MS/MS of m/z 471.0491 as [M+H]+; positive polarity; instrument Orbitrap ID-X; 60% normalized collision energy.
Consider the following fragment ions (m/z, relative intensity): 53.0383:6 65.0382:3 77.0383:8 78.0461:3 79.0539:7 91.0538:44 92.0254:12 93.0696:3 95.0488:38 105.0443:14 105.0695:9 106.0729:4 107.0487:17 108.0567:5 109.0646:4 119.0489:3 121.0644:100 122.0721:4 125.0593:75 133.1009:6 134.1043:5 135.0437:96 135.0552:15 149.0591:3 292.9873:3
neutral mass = 470.0429
precursor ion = C22H19N2O4S3+
fragments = 135.0437 C8H7O2+, 121.0644 C8H9O+, 91.0538 C7H7+
diagnostic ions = 135.0437 = methylenedioxybenzyl or methoxybenzoyl; 77.0383 = phenyl
formula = C22H18N2O4S3
rdbe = 15
groups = ketone; methoxy; nitrile; thioether; benzene ring
smiles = COc1cccc(C(=O)CSc2nsc(SCC(=O)c3cccc(OC)c3)c2C#N)c1
name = 3,5-bis{[2-(3-methoxyphenyl)-2-oxoethyl]sulfanyl}-4-isothiazolecarbonitrile
